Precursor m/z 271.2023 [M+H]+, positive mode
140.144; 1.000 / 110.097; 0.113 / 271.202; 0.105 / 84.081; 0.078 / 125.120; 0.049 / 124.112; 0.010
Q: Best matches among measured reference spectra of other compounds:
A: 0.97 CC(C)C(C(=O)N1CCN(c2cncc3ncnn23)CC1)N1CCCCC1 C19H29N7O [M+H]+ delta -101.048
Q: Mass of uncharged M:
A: 270.1943
Q: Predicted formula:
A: C14H26N2O3
Q: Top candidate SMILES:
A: CC(C)C(C(=O)N(C)C(C)C(=O)O)N1CCCCC1
Q: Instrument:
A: Bruker timsTOF Pro 2
Q: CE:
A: 20/40/60 eV combined
Q: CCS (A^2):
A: 160.1
